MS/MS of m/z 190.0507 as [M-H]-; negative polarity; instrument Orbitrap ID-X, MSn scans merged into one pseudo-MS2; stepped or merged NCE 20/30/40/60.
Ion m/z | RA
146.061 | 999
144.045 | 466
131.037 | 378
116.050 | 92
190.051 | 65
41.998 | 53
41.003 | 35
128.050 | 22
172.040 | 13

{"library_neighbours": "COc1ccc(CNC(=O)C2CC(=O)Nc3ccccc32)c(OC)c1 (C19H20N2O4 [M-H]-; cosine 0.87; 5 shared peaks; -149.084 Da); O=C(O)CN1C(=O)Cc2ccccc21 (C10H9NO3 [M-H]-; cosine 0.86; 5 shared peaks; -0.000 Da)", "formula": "C10H9NO3", "rdbe": "7", "class": "Organoheterocyclic compounds > Indoles and derivatives", "smiles": "O=C(O)CC1C(=O)Nc2ccccc21", "name": "Oxindole-3-acetic acid"}
